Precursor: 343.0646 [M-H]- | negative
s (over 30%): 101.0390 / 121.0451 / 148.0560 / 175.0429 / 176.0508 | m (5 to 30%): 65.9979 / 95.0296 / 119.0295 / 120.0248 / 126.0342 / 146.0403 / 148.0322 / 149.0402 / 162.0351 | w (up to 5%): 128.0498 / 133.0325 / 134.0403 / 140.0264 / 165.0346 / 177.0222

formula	C18H14ClFN2O2
smiles	Cc1c(Cl)cccc1NC(=O)Cc1cc(-c2ccc(F)cc2)on1
instrument	Orbitrap ID-X
collision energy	60% (normalized)
